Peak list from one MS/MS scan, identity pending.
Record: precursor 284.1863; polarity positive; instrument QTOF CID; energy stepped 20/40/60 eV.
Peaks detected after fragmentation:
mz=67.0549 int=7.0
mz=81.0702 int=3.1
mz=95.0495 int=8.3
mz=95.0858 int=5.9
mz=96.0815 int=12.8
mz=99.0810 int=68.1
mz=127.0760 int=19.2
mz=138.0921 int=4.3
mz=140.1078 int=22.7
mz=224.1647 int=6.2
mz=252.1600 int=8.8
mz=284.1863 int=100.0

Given [M+H]+, one obtains M = 284.1863 - 1.0073 = 283.1790 Da.
Only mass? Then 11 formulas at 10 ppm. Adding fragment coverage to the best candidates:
C15H25NO4 +2.3 ppm, 91%
C9H26N5O3P +6.0 ppm, 50%
C13H22FN5O -6.4 ppm, 83%
Discriminating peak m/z 127.0760: C15H25NO4 explains as C7H11O2+; C13H22FN5O has no candidate.
Most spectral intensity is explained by C15H25NO4; it sits at +2.3 ppm with RDBE 4.
Peak-by-peak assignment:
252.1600 C14H22NO3+, loss of methanol (CH4O)
140.1078 C8H14NO+, loss of C7H12O3
127.0760 C7H11O2+, loss of C8H15NO2
99.0810 C6H11O+, loss of C9H15NO3
96.0815 C6H10N+, loss of C9H16O4
95.0495 C6H7O+, loss of C9H19NO3
67.0549 C5H7+, loss of C10H19NO4
Result: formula C15H25NO4, SMILES COCC1(C(=O)N2CCCC(CCC(=O)O)C2)CCC1
